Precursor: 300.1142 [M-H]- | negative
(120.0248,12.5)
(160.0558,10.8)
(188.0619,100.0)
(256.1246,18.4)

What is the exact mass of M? 301.1227. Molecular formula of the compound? C16H16FN3O2. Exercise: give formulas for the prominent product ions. 256.1246 C15H15FN3-, 188.0619 C10H7FN3-. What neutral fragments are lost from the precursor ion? CO2 (carbon dioxide) to 256.1246. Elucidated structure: Fc1ccc(-c2ccc(N3CCCC(C(=O)O)C3)nn2)cc1. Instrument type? Orbitrap ID-X. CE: 60% (normalized).
